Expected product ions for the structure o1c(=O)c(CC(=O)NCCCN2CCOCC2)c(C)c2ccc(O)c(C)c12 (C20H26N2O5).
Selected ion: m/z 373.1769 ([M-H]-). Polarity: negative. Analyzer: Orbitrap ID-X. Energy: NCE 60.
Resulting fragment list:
122.0364: 7; 123.0442: 33; 144.0570: 23 [C10H8O-]; 157.0647: 15 [C11H9O-]; 159.0802: 89 [C11H11O-]; 161.0595: 51 [C10H9O2-]; 175.0751: 9 [C11H11O2-]; 188.0464: 15 [C11H8O3-]; 201.0542: 100 [C12H9O3-]; 202.0620: 53 [C12H10O3-]; 203.0699: 86 [C12H11O3-]; 229.0489: 19 [C13H9O4-]
